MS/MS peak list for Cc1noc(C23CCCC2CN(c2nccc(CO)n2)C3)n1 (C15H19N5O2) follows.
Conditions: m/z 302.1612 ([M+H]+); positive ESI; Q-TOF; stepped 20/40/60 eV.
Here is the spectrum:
Big peaks [above 30% of base peak]	302.163
Mid-size peaks [5-30%]	138.067, 172.087, 200.119, 218.129
Small peaks [below 5%]	77.039, 79.055, 81.070, 91.055, 93.045, 108.056, 120.056, 134.071, 152.082, 171.080, 284.151
CCS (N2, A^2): 172.5
